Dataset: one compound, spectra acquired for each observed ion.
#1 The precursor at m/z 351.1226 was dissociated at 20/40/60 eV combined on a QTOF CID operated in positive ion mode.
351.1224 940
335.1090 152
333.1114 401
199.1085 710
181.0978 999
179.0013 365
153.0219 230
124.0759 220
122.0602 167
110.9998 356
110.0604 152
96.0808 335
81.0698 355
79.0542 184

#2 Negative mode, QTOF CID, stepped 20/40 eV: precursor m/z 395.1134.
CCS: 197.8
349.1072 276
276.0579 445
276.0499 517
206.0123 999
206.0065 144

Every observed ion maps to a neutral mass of 350.1153 from 351.1226 as [M+H]+; 350.1152 from 395.1134 as [M+HCOO]-.
1. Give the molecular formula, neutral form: C16H19ClN4O3
2. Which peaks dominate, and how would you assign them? from the [M+HCOO]- precursor, 349.1072 C16H18ClN4O3-; 206.0123 C9H5ClN3O-
3. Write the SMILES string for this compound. c1c(Cl)cccc1-c1noc(N2CCCC(O)(CC(=O)NC)C2)n1
